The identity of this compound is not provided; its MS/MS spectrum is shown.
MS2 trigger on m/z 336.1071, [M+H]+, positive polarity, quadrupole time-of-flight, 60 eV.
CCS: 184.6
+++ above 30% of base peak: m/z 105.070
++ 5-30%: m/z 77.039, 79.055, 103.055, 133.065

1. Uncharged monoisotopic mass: 335.0991
2. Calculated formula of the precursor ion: C17H19FNO3S+
3. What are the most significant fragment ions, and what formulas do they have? 133.065 C9H9O+; 105.070 C8H9+
4. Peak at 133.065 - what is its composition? C9H9O+
5. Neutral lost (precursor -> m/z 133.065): C8H10FNO2S
6. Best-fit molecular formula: C17H18FNO3S
7. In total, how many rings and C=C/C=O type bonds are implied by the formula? 9
8. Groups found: amide; benzene ring; aryl fluoride
9. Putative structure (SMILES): Cc1cccc(C(=O)Nc2ccc(CS(C)(=O)=O)c(F)c2)c1C
